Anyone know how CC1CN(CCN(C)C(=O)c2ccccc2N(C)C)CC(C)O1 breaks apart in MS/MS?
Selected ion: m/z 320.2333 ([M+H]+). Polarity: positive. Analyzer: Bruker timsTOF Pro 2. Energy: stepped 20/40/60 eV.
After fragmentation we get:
205.1341[1.00], 148.0762[0.76], 320.2335[0.35], 134.0970[0.21], 120.0813[0.18], 91.0549[0.11], 118.0659[0.06], 86.0605[0.05], 105.0577[0.04], 104.0499[0.04], 77.0391[0.03], 79.0552[0.02]
